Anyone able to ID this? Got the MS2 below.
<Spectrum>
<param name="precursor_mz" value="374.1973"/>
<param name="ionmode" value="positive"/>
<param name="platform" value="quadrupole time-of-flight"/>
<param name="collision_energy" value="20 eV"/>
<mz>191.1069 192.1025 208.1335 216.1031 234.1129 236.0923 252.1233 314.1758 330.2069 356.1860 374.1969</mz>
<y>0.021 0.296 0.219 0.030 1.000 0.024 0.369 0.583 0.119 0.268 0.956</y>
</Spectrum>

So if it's [M+H]+, the molecule itself is 374.1973 - 1.0073 = 373.1900 Da.
The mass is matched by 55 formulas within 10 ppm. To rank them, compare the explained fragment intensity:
C21H27NO5 +2.9 ppm, 99%
C19H29F2NO2S +3.5 ppm, 99%
C15H28N5O4P +5.7 ppm, 96%
Fragment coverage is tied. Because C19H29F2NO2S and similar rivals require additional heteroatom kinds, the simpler C21H27NO5 is chosen (+2.9 ppm; RDBE 9).
Taking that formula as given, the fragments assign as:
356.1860 C21H26NO4+, loss of water (H2O)
330.2069 C20H28NO3+, loss of carbon dioxide (CO2)
314.1758 C19H24NO3+, loss of acetic acid (C2H4O2)
252.1233 C13H18NO4+, loss of C8H10O
234.1129 C13H16NO3+, loss of C8H12O2
208.1335 C12H18NO2+, loss of C9H10O3
192.1025 C11H14NO2+, loss of C10H14O3
Which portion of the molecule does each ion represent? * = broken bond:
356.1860 *C(=O)CC1c2cc(OC)c(OC)cc2CCN1C(=O)CC1C=CCCC1
330.2069 *CC1c2cc(OC)c(OC)cc2CCN1C(=O)CC1C=CCCC1
314.1758 *C1c2cc(OC)c(OC)cc2CCN1C(=O)CC1C=CCCC1
252.1233 *N1CCc2cc(OC)c(OC)cc2C1CC(=O)O
Identified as 2-{2-[2-(cyclohex-2-en-1-yl)acetyl]-6,7-dimethoxy-1,2,3,4-tetrahydroisoquinolin-1-yl}acetic acid (C21H27NO5); SMILES: COc1cc2c(cc1OC)C(CC(=O)O)N(C(=O)CC1C=CCCC1)CC2
